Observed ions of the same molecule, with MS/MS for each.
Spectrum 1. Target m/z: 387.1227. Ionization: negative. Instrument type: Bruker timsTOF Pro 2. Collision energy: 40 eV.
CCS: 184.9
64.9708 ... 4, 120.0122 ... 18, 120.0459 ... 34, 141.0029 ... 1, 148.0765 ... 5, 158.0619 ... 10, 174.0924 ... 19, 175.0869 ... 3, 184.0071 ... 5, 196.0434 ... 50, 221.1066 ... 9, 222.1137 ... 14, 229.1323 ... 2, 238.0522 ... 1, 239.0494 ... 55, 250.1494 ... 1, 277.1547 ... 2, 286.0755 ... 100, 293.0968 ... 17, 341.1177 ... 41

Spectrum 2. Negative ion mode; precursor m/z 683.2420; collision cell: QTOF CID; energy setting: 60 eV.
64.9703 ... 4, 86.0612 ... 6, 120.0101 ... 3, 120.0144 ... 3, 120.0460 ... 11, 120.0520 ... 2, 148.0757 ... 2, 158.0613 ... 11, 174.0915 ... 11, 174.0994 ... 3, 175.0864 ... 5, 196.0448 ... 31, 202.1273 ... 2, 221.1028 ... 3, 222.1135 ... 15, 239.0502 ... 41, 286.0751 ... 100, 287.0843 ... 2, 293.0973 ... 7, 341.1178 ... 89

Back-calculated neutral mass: 342.1245 from 387.1227 as [M+HCOO]-; 342.1246 from 683.2420 as [2M-H]-.
Candidate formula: C15H22N2O5S
Annotated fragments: from the [2M-H]- precursor, 341.1178 C15H21N2O5S-; 286.0751 C12H16NO5S-; 222.1135 C12H16NO3-; 174.0915 C11H12NO-; 120.0460 C7H6NO-
Annotated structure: S(=O)(=O)(NCC=C)c1cccc(C(=O)NCC(C)(CO)CO)c1
Proposed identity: N-[3-hydroxy-2-(hydroxymethyl)-2-methylpropyl]-3-[(prop-2-en-1-yl)sulfamoyl]benzamide
